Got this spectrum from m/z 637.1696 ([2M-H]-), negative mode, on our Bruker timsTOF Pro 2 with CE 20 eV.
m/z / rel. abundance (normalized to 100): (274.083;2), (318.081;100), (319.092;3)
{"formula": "C16H17NO4S", "fragments": "318.081 C16H16NO4S-"}
